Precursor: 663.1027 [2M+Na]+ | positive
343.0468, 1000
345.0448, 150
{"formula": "C15H13ClN2O4", "instrument": "Bruker timsTOF Pro 2", "collision_energy": "40 eV", "ccs": "241.9"}
